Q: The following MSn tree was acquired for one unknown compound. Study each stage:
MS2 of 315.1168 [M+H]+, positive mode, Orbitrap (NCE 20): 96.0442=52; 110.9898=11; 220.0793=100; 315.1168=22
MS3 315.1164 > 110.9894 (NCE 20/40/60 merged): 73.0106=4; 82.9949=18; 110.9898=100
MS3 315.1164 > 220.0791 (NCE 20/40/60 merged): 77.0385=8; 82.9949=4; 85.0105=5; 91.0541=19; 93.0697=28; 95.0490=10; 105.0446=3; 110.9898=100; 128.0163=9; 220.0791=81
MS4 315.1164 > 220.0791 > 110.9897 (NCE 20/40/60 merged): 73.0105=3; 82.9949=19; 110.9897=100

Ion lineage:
C17H19N2O2S+ -(C12H16N2O)-> C5H3OS+
C17H19N2O2S+ -(C5H5NO)-> C12H14NOS+ -(C7H11N)-> C5H3OS+
{"formula": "C17H18N2O2S", "smiles": "O=C(c1ccsc1)N1C2CCC1CC(Oc1cccnc1)C2"}
